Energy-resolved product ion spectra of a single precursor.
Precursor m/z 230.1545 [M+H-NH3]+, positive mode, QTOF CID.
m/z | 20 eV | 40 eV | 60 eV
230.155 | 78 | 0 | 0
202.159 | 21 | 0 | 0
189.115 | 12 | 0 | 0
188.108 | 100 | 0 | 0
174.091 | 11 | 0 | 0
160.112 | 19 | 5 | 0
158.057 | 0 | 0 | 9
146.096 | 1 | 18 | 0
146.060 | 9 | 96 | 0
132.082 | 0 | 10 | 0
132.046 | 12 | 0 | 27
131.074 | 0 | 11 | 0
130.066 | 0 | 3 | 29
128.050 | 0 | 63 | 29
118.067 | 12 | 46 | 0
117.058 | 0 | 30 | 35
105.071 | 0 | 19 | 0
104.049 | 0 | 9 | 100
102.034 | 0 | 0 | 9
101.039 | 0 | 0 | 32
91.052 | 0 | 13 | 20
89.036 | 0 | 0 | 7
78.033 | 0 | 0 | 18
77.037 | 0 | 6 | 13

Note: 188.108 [C12H14NO+] is the top peak at low CE, replaced by 104.049 [C7H6N+] once the energy is high.
{"fragments": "202.159 C14H20N+; 189.115 C12H15NO+; 188.108 C12H14NO+; 174.091 C11H12NO+; 160.112 C11H14N+; 146.096 C10H12N+; 146.060 C9H8NO+; 132.082 C9H10N+", "formula": "C15H22N2O", "smiles": "CC(C)CN1c2ccccc2C(C(N)=O)CC1C", "name": "2-methyl-1-(2-methylpropyl)-1,2,3,4-tetrahydroquinoline-4-carboxamide"}
